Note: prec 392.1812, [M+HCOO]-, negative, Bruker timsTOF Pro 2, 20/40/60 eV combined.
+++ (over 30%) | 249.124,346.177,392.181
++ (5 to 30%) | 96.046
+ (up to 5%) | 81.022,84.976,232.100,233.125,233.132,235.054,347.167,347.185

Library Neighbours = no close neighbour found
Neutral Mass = 347.1845
Formula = C18H25N3O4
Name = 1-[2-(2,3-dihydro-1,4-benzodioxin-6-yl)-2-methylpropyl]-3-[(3S)-1-methyl-5-oxopyrrolidin-3-yl]urea
Smiles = CN1CC(NC(=O)NCC(C)(C)c2ccc3c(c2)OCCO3)CC1=O
